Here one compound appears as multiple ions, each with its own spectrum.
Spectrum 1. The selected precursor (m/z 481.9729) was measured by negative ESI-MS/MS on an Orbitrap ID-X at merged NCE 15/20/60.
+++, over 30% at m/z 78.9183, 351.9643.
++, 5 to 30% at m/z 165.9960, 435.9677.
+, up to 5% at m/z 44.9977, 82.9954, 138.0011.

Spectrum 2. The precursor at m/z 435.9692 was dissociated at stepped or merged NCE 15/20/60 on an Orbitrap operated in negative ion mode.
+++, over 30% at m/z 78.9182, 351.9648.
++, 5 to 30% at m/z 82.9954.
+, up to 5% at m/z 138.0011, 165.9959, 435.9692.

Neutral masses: 436.9747 from 481.9729 as [M+HCOO]-, 436.9765 from 435.9692 as [M-H]-.
Neutral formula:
C18H16BrNO3S2
What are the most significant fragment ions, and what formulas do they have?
from the [M+HCOO]- precursor, 435.9677 C18H15BrNO3S2-; 351.9643 C14H11BrNO3S-; 165.9960 C7H4NO2S-; 82.9954 C4H3S-; 78.9183 Br-
Candidate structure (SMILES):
COc1ccc(Br)c(C(=O)NCC(O)(c2ccsc2)c2cccs2)c1
